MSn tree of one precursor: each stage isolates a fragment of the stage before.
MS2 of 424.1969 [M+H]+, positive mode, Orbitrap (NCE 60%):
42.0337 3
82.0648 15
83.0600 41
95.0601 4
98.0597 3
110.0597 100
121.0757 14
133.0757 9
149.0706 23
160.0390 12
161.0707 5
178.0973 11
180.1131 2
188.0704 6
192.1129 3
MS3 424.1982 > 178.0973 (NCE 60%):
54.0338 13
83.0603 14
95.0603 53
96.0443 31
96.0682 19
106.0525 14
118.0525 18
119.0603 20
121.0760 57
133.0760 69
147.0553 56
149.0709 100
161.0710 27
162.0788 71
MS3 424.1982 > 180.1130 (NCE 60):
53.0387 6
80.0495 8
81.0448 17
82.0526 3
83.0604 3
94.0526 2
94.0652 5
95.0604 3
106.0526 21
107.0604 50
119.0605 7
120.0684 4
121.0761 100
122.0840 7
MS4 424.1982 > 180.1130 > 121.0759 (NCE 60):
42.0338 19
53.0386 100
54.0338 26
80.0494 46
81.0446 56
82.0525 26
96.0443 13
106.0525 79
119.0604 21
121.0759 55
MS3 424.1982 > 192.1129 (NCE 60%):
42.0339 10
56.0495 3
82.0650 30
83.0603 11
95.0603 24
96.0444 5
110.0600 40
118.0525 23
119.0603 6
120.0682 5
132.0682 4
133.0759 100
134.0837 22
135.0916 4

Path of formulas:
C22H26N5O4+ -(C13H14N2O3)-> C9H12N3O+
C22H26N5O4+ -(C13H12N2O3)-> C9H14N3O+ -(C2H5NO)-> C7H9N2+
C22H26N5O4+ -(C12H12N2O3)-> C10H14N3O+
formula	C22H25N5O4
smiles	c1ccc2c(c1)C(=O)N(CCCC(=O)NCC1CC(=O)N(C)C1c1nccn1C)C2=O
